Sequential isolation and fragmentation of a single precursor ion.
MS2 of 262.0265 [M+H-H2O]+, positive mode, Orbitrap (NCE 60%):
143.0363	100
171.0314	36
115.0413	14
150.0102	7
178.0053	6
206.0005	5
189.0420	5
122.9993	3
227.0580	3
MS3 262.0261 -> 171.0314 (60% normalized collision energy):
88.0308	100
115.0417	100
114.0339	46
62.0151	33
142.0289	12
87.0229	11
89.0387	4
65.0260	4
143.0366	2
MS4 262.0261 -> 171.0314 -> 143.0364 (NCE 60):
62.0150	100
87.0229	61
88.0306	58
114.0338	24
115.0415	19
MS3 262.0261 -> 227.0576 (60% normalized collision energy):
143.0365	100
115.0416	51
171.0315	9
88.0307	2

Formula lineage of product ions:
C13H9ClNO3+ -(C3H4ClO)-> C10H5NO2+ -(CO)-> C9H5NO+
C13H9ClNO3+ -(Cl)-> C13H9NO3+
FORMULA	C13H10ClNO4
SMILES	O=C(O)c1c[nH]cc1-c1cc(Cl)c2c(c1)OCCO2
